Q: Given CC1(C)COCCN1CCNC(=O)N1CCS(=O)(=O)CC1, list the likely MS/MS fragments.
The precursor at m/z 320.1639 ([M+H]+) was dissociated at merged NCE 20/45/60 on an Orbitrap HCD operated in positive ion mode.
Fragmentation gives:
#1 mass:44.049; i:4
#2 mass:55.054; i:2
#3 mass:70.029; i:15
#4 mass:70.065; i:4
#5 mass:71.060; i:2
#6 mass:113.071; i:9
#7 mass:136.043; i:7
#8 mass:161.038; i:3
#9 mass:162.022; i:3
#10 mass:185.128; i:2
#11 mass:205.064; i:100
#12 mass:320.163; i:68
